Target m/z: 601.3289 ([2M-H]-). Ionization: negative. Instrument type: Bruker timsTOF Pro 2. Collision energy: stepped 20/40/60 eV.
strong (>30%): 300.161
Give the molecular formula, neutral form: C18H23NO3
What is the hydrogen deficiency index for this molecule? 8
